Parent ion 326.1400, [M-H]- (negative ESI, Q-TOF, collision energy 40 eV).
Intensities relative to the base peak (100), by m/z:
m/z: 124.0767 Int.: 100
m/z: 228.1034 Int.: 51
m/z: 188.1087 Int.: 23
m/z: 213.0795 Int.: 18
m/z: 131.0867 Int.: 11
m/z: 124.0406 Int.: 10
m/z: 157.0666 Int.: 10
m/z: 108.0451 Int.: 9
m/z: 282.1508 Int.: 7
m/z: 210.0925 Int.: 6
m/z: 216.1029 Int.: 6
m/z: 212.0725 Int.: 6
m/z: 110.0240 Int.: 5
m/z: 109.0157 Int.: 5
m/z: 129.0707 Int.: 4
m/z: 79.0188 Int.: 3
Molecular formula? C19H21NO4. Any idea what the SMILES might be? Cc1ccccc1C1CC1C(=O)N(C)Cc1cc(C(=O)O)c(C)o1.
